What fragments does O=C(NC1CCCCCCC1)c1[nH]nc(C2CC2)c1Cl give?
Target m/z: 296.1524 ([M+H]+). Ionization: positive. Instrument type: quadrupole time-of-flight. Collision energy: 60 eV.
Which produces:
69.070 6 C5H9+
77.039 100
86.963 11
87.000 14
105.034 11
105.045 7 C6H5N2+
112.979 9
113.016 3
114.010 5
125.987 4
133.040 2 C7H5N2O+
169.017 45 C7H6ClN2O+
Ion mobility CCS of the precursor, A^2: 172.2
